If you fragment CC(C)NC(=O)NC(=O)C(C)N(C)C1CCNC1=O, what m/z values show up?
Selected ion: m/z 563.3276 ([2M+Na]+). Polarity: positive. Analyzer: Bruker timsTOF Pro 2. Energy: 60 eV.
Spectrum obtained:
141.102 39 C7H13N2O+
163.084 100 C7H12N2NaO+
208.106 6 C8H15N3NaO2+
234.085 26 C9H13N3NaO3+
